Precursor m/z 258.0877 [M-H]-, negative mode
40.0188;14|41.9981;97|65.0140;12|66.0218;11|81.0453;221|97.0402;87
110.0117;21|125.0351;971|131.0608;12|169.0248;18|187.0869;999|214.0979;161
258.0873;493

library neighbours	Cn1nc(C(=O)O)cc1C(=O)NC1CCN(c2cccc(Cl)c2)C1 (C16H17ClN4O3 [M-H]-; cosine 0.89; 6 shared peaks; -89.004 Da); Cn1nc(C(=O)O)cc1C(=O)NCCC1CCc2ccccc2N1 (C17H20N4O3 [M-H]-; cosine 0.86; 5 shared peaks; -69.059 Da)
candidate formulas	C10H17ClF3NO (-0.4 ppm), C7H14N7O2P (+1.2 ppm), C11H15F2N3S (-1.9 ppm), C8H13F4N3O2 (+2.3 ppm), C13H13N3O3 (-2.8 ppm); 8 CHNOPSFCl formulas within 5 ppm
formula	C13H13N3O3
fragments	214.0979 C12H12N3O-, 125.0351 C5H5N2O2-, 81.0453 C4H5N2-
neutral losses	CO2 (carbon dioxide) to 214.0979
smiles	Cc1ccc(NC(=O)c2cc(C(=O)O)nn2C)cc1
instrument	Orbitrap ID-X
collision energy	NCE 20
